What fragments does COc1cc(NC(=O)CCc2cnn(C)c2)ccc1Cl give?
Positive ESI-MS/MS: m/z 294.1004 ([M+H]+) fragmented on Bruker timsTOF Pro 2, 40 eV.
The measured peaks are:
94.065 → 8; 95.061 → 100; 107.082 → 5; 123.069 → 15; 143.013 → 6; 156.020 → 4; 158.035 → 4
CCS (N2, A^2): 252.5
